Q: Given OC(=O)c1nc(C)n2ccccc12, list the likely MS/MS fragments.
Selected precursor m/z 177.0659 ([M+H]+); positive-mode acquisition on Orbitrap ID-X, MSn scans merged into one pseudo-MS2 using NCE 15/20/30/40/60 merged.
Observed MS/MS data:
[mz=51.0229 int=9, mz=63.0228 int=8, mz=78.0337 int=6, mz=90.0337 int=27, mz=91.0416 int=8, mz=96.0443 int=17, mz=104.0494 int=9, mz=105.0447 int=19, mz=119.0365 int=12, mz=131.0603 int=39 [C8H7N2+], mz=159.0552 int=100 [C9H7N2O+], mz=177.0658 int=18 [C9H9N2O2+]]
